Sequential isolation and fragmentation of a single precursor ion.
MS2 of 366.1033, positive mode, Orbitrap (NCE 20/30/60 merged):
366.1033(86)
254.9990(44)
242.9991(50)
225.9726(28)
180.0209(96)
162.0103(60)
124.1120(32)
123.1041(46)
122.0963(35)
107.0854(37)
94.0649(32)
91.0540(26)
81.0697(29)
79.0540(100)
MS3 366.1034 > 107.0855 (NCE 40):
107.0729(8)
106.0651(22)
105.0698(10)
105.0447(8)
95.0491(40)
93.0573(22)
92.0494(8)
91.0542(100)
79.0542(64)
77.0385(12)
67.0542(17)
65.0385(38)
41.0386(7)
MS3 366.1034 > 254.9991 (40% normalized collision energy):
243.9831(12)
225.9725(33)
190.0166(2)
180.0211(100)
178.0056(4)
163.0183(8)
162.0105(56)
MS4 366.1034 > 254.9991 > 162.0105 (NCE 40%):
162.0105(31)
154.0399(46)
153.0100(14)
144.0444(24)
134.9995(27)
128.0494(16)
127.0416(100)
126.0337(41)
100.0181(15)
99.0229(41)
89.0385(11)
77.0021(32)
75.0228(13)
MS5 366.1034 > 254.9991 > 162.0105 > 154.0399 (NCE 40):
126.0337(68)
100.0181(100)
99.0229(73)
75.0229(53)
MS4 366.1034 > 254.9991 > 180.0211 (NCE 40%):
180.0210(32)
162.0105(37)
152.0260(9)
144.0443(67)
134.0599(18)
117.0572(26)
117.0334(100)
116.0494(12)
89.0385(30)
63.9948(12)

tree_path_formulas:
C17H21ClN3O2S+ -(C9H10ClN3O2S)-> C8H11+
C17H21ClN3O2S+ -(C7H13N)-> C10H8ClN2O2S+ -(CH3NO2S)-> C9H5ClN+
Precursor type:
[M+H]+
Assigned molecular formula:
C17H20ClN3O2S
2D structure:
NCC1CN(S(=O)(=O)c2cccc3c(Cl)ccnc23)C2(CCC2)C1
